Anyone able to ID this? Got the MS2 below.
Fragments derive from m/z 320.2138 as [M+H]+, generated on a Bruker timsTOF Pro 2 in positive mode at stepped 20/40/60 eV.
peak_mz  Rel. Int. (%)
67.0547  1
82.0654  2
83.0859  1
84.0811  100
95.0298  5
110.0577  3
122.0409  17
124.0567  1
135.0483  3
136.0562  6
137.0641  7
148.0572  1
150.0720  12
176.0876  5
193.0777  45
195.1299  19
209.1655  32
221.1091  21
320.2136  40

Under [M+H]+, neutral M equals 320.2138 - 1.0073 = 319.2065 Da.
Even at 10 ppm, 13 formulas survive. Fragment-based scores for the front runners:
C20H30ClN -0.5 ppm, 60%
C18H26FN3O +1.7 ppm, 98%
C15H27F2N3O2 -1.9 ppm, 49%
C11H23F2N9 +6.5 ppm, 49%
C13H29N5O2S +7.3 ppm, 67%
Note: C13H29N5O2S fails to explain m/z 95.0298, but C18H26FN3O accounts for it as C6H4F+.
Selected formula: C18H26FN3O (error +1.7 ppm, RDBE 7).
Main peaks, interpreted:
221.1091 C12H14FN2O+, loss of C6H13N
209.1655 C12H21N2O+, loss of C6H6FN
195.1299 C11H16FN2+, loss of C7H11NO
193.0777 C10H10FN2O+, loss of C8H17N
150.0720 C9H9FN+, loss of C9H18N2O
122.0409 C7H5FN+, loss of C11H22N2O
84.0811 C5H10N+, loss of C13H17FN2O; tetrahydropyridinium (piperidine type)
Top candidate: N-(cyclopentylmethyl)-4-[(4-fluorophenyl)amino]piperidine-1-carboxamide, C18H26FN3O, SMILES O=C(NCC1CCCC1)N1CCC(Nc2ccc(F)cc2)CC1
